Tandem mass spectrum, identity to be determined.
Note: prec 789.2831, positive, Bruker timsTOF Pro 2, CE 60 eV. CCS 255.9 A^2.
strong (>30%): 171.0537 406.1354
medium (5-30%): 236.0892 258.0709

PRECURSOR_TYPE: [2M+Na]+
Deduce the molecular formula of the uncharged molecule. C18H20F3N3O3
Any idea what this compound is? 3-[3-(4-methoxyphenyl)-1,2,4-oxadiazol-5-yl]-1-[3-(trifluoromethyl)piperidin-1-yl]propan-1-one
Please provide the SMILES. c1cc(OC)ccc1-c1noc(CCC(=O)N2CCCC(C(F)(F)F)C2)n1
